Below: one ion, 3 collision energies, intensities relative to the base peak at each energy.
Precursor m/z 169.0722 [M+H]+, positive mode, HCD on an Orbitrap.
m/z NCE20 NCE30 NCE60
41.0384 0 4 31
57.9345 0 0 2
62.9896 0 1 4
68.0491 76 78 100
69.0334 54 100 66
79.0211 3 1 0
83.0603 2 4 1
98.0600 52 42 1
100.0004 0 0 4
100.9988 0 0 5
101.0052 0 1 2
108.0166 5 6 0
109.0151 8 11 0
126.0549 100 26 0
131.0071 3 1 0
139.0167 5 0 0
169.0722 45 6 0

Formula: C6H8N4O2
Smiles: n1nnn(CC(=O)O)c1C1CC1
